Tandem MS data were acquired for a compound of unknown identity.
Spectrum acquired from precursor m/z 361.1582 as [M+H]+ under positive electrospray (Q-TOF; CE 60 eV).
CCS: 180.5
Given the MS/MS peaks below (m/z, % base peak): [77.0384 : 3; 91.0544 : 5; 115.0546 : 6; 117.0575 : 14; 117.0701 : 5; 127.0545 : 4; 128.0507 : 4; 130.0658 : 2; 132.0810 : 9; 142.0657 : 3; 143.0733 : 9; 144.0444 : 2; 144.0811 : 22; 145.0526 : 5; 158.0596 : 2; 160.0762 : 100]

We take [M+H]+, so the intact neutral weighs 361.1582 - 1.0073 = 360.1509 Da.
Taking C19H24N2O3S from the 84 candidates at 10 ppm (+0.4 ppm error, RDBE 9).
Annotated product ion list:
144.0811 C10H10N+, loss of C9H15NO3S
143.0733 C10H9N+, loss of C9H16NO3S
132.0810 C9H10N+, loss of C10H15NO3S
117.0701 C9H9+, loss of C10H16N2O3S
117.0575 C8H7N+, loss of C11H18NO3S
115.0546 C9H7+, loss of C10H18N2O3S
91.0544 C7H7+, loss of C12H18N2O3S
Fragment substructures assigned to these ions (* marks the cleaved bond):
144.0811 *c1c(C)n(C)c2ccccc12
143.0733 *c1c(C)n(C)c2ccccc12
Correct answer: Cc1c(S(=O)(=O)N2CC3(CCCO3)C2C2CC2)c2ccccc2n1C with formula C19H24N2O3S
